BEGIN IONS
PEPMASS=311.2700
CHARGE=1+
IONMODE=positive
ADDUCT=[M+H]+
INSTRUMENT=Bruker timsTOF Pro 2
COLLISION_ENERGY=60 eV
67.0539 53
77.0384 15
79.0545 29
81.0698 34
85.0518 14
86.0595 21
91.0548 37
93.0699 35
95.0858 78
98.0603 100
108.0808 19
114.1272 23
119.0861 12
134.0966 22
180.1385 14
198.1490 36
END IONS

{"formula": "C18H34N2O2", "name": "N-[2-(3,3-dimethylpiperidin-1-yl)ethyl]-4-(oxan-4-yl)butanamide", "smiles": "CC1(C)CCCN(CCNC(=O)CCCC2CCOCC2)C1"}
